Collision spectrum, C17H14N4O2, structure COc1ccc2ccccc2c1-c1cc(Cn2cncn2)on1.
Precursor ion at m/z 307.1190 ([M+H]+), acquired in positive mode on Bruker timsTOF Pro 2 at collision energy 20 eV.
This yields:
>30%: [210.092 [C14H12NO+], 247.098 [C15H11N4+], 307.119 [C17H15N4O2+]]
5-30%: [158.074, 193.077, 195.069, 275.093 [C16H11N4O+], 292.095 [C16H12N4O2+]]
